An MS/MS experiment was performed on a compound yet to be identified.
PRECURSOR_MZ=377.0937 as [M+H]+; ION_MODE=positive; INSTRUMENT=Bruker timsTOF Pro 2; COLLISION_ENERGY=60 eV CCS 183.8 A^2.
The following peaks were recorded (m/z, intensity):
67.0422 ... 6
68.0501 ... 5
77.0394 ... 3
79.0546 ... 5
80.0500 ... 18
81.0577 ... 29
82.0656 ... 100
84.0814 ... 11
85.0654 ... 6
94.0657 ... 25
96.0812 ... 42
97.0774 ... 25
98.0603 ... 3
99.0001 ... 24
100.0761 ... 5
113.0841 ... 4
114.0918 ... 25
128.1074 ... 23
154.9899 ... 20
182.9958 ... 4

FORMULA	C15H21ClN2O5S
SMILES	COC1CC(CN(C)S(=O)(=O)c2ccc(C(=O)O)c(Cl)c2)N(C)C1
